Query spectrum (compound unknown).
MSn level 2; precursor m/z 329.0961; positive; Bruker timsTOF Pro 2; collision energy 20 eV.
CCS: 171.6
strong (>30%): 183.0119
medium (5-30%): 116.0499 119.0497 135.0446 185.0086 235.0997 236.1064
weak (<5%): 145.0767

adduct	[M+H]+
fragments	183.0119 C8H7O3S+; 145.0767 C9H9N2+; 119.0497 C8H7O+; 116.0499 C8H6N+
formula	C17H16N2O3S
name	N-[(3-cyanophenyl)methyl]-N-methyl-2,3-dihydro-1-benzofuran-5-sulfonamide
smiles	CN(Cc1cccc(C#N)c1)S(=O)(=O)c1ccc2c(c1)CCO2
